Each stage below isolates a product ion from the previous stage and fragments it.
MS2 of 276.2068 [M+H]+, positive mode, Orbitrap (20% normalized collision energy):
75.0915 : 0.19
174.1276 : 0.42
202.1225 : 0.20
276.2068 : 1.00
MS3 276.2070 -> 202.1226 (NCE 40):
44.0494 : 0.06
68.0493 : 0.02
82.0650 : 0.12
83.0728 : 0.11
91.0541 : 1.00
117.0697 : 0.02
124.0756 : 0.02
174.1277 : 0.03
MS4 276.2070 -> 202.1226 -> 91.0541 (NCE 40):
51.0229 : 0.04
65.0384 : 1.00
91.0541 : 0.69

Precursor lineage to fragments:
C16H26N3O+ -(C3H10N2)-> C13H16NO+ -(C6H9NO)-> C7H7+
Question: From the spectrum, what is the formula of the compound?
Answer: C16H25N3O
Question: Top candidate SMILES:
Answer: CN(C)N(C)C(=O)C1(Cc2ccccc2)CCCNC1
